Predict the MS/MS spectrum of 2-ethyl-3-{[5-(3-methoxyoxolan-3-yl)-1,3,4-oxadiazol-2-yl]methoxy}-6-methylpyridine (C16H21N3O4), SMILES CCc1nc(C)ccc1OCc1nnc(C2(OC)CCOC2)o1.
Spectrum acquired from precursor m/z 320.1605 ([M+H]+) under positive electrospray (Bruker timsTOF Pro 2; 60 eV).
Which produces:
80.050 0.07 / 81.058 0.04 / 91.055 0.04 / 94.065 0.05 /
95.073 0.03 / 109.053 0.03 / 110.060 0.02 / 117.057 0.03 /
118.065 0.03 / 122.061 0.04 / 123.068 0.15 / 136.076 1.00 /
138.092 0.19
CCS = 176.1
